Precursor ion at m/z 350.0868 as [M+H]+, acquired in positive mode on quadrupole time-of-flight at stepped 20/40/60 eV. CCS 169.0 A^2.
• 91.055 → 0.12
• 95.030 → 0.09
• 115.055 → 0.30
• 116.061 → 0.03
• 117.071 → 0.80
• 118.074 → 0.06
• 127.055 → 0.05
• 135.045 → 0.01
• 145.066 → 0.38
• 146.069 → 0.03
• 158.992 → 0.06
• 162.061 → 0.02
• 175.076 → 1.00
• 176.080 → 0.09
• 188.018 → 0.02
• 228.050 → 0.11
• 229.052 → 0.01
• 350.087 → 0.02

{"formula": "C17H16FNO4S", "smiles": "O=S(=O)(c1ccc(F)cc1)N1CCCC1c1ccc2c(c1)OCO2"}
